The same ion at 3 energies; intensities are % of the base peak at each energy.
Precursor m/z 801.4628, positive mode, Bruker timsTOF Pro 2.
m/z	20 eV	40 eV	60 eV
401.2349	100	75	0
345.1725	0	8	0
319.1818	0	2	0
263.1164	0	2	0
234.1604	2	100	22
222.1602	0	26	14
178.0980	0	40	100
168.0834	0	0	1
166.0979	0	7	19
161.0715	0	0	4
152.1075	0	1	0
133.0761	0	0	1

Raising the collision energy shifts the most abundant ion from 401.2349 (C22H30FN4O2+) to 178.0980 (C9H12N3O+).
Adduct	[2M+H]+
Fragments	401.2349 C22H30FN4O2+, 234.1604 C13H20N3O+, 222.1602 C12H20N3O+, 178.0980 C9H12N3O+, 166.0979 C8H12N3O+
Formula	C22H29FN4O2
Smiles	CC(C(=O)NCC1CC(=O)N(C(C)(C)C)C1c1cnn(C)c1)c1ccccc1F
